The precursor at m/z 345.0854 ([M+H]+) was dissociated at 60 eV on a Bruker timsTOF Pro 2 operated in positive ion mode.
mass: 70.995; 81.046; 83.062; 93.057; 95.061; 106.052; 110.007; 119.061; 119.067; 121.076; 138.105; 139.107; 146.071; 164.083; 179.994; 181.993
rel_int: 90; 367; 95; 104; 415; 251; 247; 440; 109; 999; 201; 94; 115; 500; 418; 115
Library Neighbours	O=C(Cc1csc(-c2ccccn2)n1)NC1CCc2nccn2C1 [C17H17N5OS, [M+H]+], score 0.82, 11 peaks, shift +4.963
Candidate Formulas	C13H17N2O7P (+2.3 ppm), C16H16N4OS2 (+4.6 ppm), C20H12N2O4 (-4.6 ppm); 113 CHNOPSFCl formulas within 10 ppm
Formula	C16H16N4OS2
Smiles	C1(NC(=O)Cc2csc(-c3ccsc3)n2)CCc2nccn2C1
